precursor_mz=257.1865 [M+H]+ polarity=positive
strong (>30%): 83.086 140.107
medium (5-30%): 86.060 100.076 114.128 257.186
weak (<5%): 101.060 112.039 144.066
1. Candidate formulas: C13H24N2O3 (+2.1 ppm), C11H21FN6 (-7.6 ppm), C13H24F4 (-8.5 ppm)
2. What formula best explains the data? C13H24N2O3
3. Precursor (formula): C13H25N2O3+
4. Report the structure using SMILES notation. COC(=O)CCCNC(=O)N(C)C1CCCCC1
5. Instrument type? Bruker timsTOF Pro 2
6. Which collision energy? 20/40/60 eV combined
7. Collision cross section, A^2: 163.9
